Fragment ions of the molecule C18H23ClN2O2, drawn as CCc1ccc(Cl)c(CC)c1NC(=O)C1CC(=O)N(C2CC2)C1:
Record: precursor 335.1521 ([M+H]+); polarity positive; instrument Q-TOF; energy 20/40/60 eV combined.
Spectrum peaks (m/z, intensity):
abundant: m/z 335.1523
less abundant: m/z 266.0945, 306.1260, 70.0658, 192.0577, 278.0943, 184.0894, 238.0631, 124.0765, 210.0686
low abundance: m/z 182.0739, 152.0709, 96.0811, 177.0350, 154.0422, 168.0578, 164.0269, 149.0229
CCS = 182.1
